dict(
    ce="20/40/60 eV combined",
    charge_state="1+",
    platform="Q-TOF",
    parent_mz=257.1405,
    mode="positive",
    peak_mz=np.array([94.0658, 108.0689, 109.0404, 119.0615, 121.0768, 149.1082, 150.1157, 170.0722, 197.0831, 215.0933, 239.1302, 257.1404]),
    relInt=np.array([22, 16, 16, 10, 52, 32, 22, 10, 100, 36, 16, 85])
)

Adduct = [M+H]+
Neutral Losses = C3H6 (propene) to 215.0933
Formula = C14H16N4O
Smiles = CCCNc1ccccc1NC(=O)c1ccnnc1
Name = N-[2-(propylamino)phenyl]pyridazine-4-carboxamide
